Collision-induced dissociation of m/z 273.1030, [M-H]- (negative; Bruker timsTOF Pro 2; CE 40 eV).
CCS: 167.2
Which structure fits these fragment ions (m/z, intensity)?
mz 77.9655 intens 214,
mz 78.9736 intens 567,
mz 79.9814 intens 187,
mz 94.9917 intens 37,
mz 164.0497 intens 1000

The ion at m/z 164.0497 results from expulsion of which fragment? C6H7NO. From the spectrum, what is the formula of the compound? C10H18N4O3S. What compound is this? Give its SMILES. Cc1noc(C)c1CN1CCN(S(N)(=O)=O)CC1.
